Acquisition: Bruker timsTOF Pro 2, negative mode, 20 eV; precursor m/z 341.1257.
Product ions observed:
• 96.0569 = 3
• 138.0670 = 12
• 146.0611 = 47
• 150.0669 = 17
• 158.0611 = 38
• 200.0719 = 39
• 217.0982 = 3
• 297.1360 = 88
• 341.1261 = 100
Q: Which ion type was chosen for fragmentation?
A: [M-H]-
Q: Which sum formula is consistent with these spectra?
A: C17H18N4O4
Q: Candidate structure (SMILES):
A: O=C(O)Cn1ccc(NC(=O)CCC2Cc3ccccc3NC2=O)n1
Q: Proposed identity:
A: 2-{3-[3-(2-oxo-1,2,3,4-tetrahydroquinolin-3-yl)propanamido]-1H-pyrazol-1-yl}acetic acid
